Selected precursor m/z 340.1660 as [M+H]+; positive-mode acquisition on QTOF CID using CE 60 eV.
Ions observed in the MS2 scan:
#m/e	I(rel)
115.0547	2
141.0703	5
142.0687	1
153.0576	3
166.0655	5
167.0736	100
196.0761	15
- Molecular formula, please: C19H21N3O3
- Inferred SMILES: COC1CC(C(N)=O)N(C(=O)c2cccc(-c3ccccn3)c2C)C1
